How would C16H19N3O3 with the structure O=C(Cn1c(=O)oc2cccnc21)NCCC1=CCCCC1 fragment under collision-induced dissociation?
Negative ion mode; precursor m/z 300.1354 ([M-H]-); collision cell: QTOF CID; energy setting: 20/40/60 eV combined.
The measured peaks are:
{300.1353(100%)|121.0410(96%)|149.0366(66%)|119.0255(24%)|135.0191(18%)|94.0295(6%)|147.0432(5%)}
